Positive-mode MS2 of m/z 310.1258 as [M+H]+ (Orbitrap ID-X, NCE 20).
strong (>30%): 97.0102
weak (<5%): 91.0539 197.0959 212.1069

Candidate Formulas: C19H19NOS (-0.7 ppm), C13H18F3NO4 (-0.9 ppm), C11H23N3O3S2 (+1.4 ppm), C11H21ClFN5S (-1.6 ppm), C13H22Cl2FN3 (+3.4 ppm); 16 CHNOPSFCl formulas within 5 ppm
Formula: C19H19NOS
Fragments: 197.0959 C14H13O+; 97.0102 C5H5S+
Smiles: c1ccc(COc2cccc(CNCc3cccs3)c2)cc1
